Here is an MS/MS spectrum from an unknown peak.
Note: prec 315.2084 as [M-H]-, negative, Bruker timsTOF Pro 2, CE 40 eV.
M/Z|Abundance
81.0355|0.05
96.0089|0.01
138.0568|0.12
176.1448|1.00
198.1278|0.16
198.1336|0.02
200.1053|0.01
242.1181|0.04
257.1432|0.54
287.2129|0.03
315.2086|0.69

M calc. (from [M-H]-): 315.2084 + 1.0073 = 316.2157 Da
Note: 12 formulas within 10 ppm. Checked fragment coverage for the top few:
C12H28N8S -0.3 ppm, 89%
C16H29FN2O3 -1.7 ppm, 88%
C19H28N2O2 +1.9 ppm, 98%
C9H26F2N8O2 +3.2 ppm, 91%
C12H25FN8O +6.8 ppm, 94%
m/z 138.0568 cannot arise from C12H25FN8O, but from C19H28N2O2 it is readily C7H8NO2-.
Going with C19H28N2O2 here - most fragments fit it, +1.9 ppm off, RDBE 7.
Breaking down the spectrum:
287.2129 C18H27N2O-, loss of carbon monoxide (CO)
257.1432 C16H19NO2-, loss of C3H8N
242.1181 C15H16NO2-, loss of C4H11N
198.1278 C14H16N-, loss of C5H11NO2
176.1448 C12H18N-, loss of C7H9NO2
138.0568 C7H8NO2-, loss of C12H19N
81.0355 C5H5O-, loss of C14H22N2O
Explained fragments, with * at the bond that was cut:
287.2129 *CC(CCN(*)C)C(=O)Nc1c(C(C)C)cccc1C(C)C
257.1432 *C(=O)CC(*)C(=O)Nc1c(C(C)C)cccc1C(C)C
176.1448 *Nc1c(C(C)C)cccc1C(C)C
138.0568 *C(=O)C1CCN(C)C(=O)C1
The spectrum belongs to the C19H28N2O2 compound CC(C)c1cccc(C(C)C)c1NC(=O)C1CCN(C)C(=O)C1.
